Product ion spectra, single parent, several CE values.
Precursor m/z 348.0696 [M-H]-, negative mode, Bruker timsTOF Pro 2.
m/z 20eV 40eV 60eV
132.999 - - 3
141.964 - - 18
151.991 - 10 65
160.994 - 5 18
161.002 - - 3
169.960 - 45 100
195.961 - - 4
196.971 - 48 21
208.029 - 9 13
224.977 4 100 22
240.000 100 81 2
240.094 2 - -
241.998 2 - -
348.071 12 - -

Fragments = 240.000 C9H7ClN3OS-, 224.977 C8H4ClN3OS-, 208.029 C9H7ClN3O-
Formula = C15H16ClN5OS
Smiles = COc1ccc(Cl)cc1-c1nnc(SCCc2ccnn2C)[nH]1
